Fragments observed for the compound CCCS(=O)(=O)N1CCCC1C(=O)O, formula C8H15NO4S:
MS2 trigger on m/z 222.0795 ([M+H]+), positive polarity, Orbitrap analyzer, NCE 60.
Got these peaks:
41.0385,14
43.0541,13
70.0648,100
